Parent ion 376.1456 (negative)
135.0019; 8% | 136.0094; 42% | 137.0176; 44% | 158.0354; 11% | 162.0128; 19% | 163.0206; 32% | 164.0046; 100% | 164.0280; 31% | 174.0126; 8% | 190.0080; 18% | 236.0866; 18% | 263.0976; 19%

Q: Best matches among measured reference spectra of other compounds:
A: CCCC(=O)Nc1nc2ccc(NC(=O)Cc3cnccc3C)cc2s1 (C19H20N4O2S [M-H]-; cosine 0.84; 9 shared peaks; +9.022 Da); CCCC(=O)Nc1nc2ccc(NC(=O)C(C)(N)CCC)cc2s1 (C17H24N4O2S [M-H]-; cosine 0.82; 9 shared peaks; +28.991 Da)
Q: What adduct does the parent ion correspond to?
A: [M-H]-
Q: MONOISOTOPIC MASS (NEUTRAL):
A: 377.1522
Q: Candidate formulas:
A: C15H17F2N9O (+1.2 ppm), C17H23N5O3S (+1.9 ppm), C14H21F6N3O2 (-2.4 ppm), C20H19F4N3 (+3.6 ppm), C9H22ClF2N9O3 (+7.0 ppm); 92 CHNOPSFCl formulas within 10 ppm
Q: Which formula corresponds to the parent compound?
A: C17H23N5O3S
Q: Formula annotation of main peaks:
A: 263.0976 C12H15N4OS-, 236.0866 C11H14N3OS-, 190.0080 C8H4N3OS-, 174.0126 C8H4N3S-, 164.0280 C7H6N3S-, 162.0128 C7H4N3S-
Q: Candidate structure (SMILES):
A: CCCC(=O)Nc1nc2ccc(NC(=O)C(CCC)NC(N)=O)cc2s1
Q: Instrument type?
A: Bruker timsTOF Pro 2
Q: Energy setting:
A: 60 eV
Q: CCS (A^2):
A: 198.1
